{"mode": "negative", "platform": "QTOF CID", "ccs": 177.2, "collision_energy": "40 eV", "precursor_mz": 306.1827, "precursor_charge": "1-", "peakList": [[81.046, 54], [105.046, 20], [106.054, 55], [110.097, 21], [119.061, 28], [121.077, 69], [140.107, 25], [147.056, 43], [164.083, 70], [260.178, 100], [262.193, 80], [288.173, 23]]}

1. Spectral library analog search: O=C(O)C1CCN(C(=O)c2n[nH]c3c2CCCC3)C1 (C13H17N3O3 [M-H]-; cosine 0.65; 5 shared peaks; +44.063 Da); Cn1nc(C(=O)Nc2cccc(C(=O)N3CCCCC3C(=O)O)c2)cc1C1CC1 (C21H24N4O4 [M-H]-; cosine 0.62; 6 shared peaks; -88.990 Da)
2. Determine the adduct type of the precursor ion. [M-H]-
3. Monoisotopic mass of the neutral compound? 307.1896
4. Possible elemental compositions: C16H25N3O3 (+1.3 ppm), C13H26FN3O4 (-2.5 ppm), C14H22FN7 (-6.8 ppm), C16H28ClF2N (+7.0 ppm), C14H24F3N3O (+9.2 ppm); 15 CHNOPSFCl formulas within 10 ppm
5. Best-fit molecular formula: C16H25N3O3
6. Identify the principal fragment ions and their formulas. 262.193 C15H24N3O-, 260.178 C15H22N3O-, 164.083 C8H10N3O-, 147.056 C8H7N2O-, 121.077 C7H9N2-, 119.061 C7H7N2-, 106.054 C6H6N2-, 81.046 C4H5N2-
7. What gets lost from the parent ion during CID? CO2 (carbon dioxide) to 262.193; CH2O2 (formic acid (or H2O + CO)) to 260.178
8. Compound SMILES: CC(C)CC(CNC(=O)C1CC1c1cncn1C)CC(=O)O
